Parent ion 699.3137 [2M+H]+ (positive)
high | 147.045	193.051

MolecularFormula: C18H23NO6
DBE: 8
Predicted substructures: ester; amide; methoxy; benzene ring; piperidine
Output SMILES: COc1cc(C(=O)OCC(=O)N2CCC(C)CC2)cc2c1OCCO2
Instrument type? Bruker timsTOF Pro 2
Which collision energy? 60 eV
CCS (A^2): 251.9
